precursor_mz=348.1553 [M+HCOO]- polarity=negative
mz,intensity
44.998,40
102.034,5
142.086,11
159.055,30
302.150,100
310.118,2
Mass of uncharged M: 303.1583. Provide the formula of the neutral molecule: C16H21N3O3. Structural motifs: amide; alcohol; benzene ring. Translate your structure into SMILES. CCC(C)C(CO)NC(=O)c1nn(C)c(=O)c2ccccc12. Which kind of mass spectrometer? Orbitrap ID-X. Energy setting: 20% (normalized).
